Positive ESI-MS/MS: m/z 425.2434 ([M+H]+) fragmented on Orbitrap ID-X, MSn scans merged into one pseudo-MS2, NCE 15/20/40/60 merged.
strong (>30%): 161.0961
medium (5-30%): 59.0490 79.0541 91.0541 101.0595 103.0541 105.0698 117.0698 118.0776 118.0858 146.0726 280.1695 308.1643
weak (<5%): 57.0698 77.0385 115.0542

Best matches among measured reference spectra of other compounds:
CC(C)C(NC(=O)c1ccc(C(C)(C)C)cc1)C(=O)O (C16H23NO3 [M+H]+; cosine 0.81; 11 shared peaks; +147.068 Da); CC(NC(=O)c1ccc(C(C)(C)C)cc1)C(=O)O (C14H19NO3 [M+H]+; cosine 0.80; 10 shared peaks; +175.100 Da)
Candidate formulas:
C25H32N2O4 (-0.2 ppm), C16H34FN6O4P (-0.5 ppm), C19H33N6O3P (+2.2 ppm); 41 CHNOPSFCl formulas within 5 ppm
What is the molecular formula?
C25H32N2O4
Exercise: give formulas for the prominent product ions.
161.0961 C11H13O+; 105.0698 C8H9+; 101.0595 C5H9O2+; 91.0541 C7H7+; 59.0490 C3H7O+
Substructures:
ester, amide, methoxy, benzene ring
Compound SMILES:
COC(=O)CCCNC(=O)C(Cc1ccccc1)NC(=O)c1ccc(C(C)(C)C)cc1
